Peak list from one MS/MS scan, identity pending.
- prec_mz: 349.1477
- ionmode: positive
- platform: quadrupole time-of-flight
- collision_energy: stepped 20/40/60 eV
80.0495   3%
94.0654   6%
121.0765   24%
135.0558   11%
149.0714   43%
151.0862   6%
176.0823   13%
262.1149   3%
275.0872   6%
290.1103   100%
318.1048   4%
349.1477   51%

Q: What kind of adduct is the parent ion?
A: [M+H]+
Q: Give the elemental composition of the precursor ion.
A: C17H19F2N4O2+
Q: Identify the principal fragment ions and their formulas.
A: 290.1103 C15H14F2N3O+; 176.0823 C9H10N3O+; 149.0714 C8H9N2O+; 135.0558 C7H7N2O+; 121.0765 C7H9N2+
Q: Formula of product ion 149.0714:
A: C8H9N2O+
Q: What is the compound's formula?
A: C17H18F2N4O2
Q: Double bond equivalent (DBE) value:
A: 10
Q: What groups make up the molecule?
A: amide, benzene ring, pyridine, aryl fluoride
Q: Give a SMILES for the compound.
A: CNC(=O)C(NC(=O)c1ccc(N(C)C)nc1)c1ccc(F)c(F)c1
Q: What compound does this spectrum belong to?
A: 2-(3,4-difluorophenyl)-2-{[6-(dimethylamino)pyridin-3-yl]formamido}-N-methylacetamide
